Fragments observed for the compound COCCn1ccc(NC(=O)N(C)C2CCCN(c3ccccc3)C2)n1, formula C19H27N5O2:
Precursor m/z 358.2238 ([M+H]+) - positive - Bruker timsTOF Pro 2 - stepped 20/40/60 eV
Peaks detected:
160.1130/100%
168.0776/88%
191.1553/56%
136.0513/35%
132.0815/12%
158.0973/10%
104.0503/7%
118.0656/4%
